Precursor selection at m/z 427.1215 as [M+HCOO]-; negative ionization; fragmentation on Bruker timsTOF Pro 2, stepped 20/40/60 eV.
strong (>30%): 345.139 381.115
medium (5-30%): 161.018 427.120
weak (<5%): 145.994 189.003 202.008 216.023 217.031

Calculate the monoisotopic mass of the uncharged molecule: 382.1230. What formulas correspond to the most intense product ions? 381.115 C17H22ClN4O2S-; 345.139 C17H21N4O2S-; 202.008 C9H4N3OS-; 161.018 C8H5N2S-. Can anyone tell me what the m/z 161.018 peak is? C8H5N2S-. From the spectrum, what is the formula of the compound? C17H23ClN4O2S. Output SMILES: Cn1cc(C(=O)NCCN2CCOC(C)(C)C2)c(-c2ccc(Cl)s2)n1.
